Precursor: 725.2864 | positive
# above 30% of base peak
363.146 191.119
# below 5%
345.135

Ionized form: [2M+H]+
What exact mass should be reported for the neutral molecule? 362.1379
Give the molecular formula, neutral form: C20H18N4O3
Enter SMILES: O=C(Nc1cccc(N2CCCCC2=O)c1)c1n[nH]c2ccccc2c1=O
Which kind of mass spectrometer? Bruker timsTOF Pro 2
Which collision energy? 40 eV
CCS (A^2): 263.2
